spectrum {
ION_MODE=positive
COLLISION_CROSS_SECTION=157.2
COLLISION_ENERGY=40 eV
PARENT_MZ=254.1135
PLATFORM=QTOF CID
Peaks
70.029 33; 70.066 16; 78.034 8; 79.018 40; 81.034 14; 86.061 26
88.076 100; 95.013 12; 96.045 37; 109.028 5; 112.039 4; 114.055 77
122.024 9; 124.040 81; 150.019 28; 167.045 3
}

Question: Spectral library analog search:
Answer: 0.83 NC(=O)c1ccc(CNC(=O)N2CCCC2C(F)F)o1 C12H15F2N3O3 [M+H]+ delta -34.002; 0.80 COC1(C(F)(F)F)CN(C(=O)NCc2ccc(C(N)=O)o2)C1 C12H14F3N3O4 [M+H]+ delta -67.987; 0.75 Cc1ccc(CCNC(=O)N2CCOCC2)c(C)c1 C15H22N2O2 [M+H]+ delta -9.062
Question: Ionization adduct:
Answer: [M+H]+
Question: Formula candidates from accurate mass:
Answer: C11H15N3O4 (-0.1 ppm), C11H21ClFNS (-2.0 ppm), C10H20ClNO4 (-7.4 ppm), C9H12FN7O (-9.9 ppm); 15 CHNOPSFCl formulas within 10 ppm
Question: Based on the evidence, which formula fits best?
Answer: C11H15N3O4
Question: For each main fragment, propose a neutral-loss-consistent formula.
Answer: 150.019 C7H4NO3+; 124.040 C6H6NO2+; 114.055 C5H8NO2+; 96.045 C5H6NO+; 88.076 C4H10NO+; 86.061 C4H8NO+; 79.018 C5H3O+; 70.029 C3H4NO+
Question: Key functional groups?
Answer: amide, urea, morpholine, furan
Question: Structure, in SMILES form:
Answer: C(NC(=O)N1CCOCC1)c1ccc(C(N)=O)o1
